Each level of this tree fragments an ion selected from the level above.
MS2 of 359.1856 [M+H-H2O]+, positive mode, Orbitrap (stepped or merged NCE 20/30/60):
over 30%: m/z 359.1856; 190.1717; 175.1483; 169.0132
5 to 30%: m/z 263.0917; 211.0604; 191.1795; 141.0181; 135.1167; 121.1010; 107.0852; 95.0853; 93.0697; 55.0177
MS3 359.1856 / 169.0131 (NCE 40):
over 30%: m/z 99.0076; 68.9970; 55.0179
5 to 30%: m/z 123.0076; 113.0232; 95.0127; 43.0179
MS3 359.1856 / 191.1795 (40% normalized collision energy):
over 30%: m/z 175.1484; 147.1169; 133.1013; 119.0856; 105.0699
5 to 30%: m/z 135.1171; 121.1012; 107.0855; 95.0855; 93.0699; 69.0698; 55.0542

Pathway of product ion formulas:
C21H27O5+, minus C14H22 gives C7H5O5+
C21H27O5+, minus C7H4O5 gives C14H23+
Formula: C21H28O6
Class: Organoheterocyclic compounds / Naphthopyrans
Smiles: CC12CCC3C(C)(C)C(O)CCC3(C)C1Cc1c(oc(C(=O)O)cc1=O)O2
